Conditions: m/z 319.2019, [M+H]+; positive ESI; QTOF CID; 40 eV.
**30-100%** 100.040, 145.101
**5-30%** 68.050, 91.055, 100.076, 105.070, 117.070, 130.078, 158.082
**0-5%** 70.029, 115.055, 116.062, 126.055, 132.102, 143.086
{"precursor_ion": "C18H27N2O3+", "formula": "C18H26N2O3", "smiles": "C1C(OC)C(OC)CN1C(=O)NC1CCC(C)c2ccccc21"}
